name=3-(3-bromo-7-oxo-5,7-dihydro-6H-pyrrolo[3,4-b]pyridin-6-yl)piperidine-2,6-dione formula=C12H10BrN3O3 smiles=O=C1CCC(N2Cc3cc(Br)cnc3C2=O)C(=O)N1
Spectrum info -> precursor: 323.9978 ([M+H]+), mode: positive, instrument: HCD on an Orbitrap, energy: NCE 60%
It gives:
m=56.0493 h=31; m=84.0441 h=216; m=117.0575 h=27; m=134.0473 h=120; m=144.0680 h=76; m=184.9707 h=65; m=187.9707 h=50; m=197.9549 h=41; m=210.9501 h=63; m=212.9657 h=953; m=222.9865 h=161; m=250.9813 h=999
